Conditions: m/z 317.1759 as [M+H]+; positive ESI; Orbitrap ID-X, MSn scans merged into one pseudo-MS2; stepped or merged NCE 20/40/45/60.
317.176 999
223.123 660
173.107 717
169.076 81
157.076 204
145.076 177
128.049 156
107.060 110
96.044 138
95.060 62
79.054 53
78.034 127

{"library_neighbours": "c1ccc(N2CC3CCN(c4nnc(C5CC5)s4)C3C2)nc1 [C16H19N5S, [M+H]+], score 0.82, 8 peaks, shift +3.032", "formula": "C20H20N4", "fragments": "223.123 C15H15N2+, 173.107 C11H13N2+, 169.076 C11H9N2+, 157.076 C10H9N2+, 145.076 C9H9N2+, 128.049 C9H6N+, 107.060 C6H7N2+, 78.034 C5H4N+", "smiles": "c1ccc(N2CC3CCN(c4nccc5ccccc45)C3C2)nc1"}
